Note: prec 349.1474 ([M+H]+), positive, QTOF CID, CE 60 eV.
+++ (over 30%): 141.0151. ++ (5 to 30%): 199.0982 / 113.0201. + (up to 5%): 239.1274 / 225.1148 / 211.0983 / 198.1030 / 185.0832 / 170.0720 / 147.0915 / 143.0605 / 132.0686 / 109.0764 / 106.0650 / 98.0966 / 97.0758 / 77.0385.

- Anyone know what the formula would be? C17H18F2N4O2
- Propose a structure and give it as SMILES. n1(C)ncc(C2CN(C(=O)c3c(F)cccc3F)CC2C(N)=O)c1C
